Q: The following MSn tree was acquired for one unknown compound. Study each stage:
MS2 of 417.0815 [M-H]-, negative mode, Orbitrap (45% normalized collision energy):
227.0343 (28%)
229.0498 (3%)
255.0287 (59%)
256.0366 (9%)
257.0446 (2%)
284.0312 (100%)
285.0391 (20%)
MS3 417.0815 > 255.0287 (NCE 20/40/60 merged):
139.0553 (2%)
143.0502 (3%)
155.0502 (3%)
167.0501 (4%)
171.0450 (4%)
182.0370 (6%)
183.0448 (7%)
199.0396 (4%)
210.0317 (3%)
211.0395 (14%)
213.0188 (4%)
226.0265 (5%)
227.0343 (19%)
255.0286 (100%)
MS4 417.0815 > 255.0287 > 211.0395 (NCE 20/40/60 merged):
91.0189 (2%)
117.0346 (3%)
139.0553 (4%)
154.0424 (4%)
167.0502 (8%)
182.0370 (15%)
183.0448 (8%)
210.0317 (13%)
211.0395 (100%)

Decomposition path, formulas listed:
C20H17O10- -(C6H10O5)-> C14H7O5- -(CO2)-> C13H7O3-
FORMULA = C20H18O10
SMILES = O=c1c(OC2OCC(O)C(O)C2O)c(-c2ccc(O)cc2)oc2cc(O)cc(O)c12
